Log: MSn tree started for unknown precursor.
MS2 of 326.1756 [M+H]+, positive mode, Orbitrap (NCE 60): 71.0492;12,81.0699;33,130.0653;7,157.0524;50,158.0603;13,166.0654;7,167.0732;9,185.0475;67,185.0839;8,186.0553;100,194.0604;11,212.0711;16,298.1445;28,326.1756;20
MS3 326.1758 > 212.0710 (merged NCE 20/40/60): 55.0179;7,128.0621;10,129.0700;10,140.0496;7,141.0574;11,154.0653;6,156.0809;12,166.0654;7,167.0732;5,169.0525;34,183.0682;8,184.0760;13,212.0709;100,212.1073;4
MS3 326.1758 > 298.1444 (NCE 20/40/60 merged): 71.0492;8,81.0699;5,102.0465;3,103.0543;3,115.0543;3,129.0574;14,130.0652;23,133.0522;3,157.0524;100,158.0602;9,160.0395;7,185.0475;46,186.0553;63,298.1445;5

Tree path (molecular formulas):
C20H24NO3+ -(C7H14O)-> C13H10NO2+
C20H24NO3+ -(C2H4)-> C18H20NO3+
Question: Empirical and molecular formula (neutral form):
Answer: C20H23NO3
Question: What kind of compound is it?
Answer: Quinolones and derivatives
Question: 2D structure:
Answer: COC1CCC(C(=O)c2ccc3nc4c(cc3c2)CCCO4)CC1
